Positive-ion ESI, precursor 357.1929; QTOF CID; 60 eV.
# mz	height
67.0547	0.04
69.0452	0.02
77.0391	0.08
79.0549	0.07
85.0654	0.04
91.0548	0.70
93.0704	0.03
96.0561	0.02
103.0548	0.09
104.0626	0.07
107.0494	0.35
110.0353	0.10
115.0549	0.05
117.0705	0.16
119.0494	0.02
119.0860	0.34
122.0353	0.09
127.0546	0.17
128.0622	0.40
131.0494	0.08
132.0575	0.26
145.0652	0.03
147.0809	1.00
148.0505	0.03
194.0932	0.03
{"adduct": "[M+H]+", "formula": "C19H24N4O3", "precursor_ion": "C19H25N4O3+", "groups": "urea, benzene ring, pyrazole", "smiles": "O=C(NCCc1ccc2c(c1)CCO2)Nc1cnn(CC2CCCO2)c1", "name": "3-[2-(2,3-dihydro-1-benzofuran-5-yl)ethyl]-1-{1-[(oxolan-2-yl)methyl]-1H-pyrazol-4-yl}urea"}
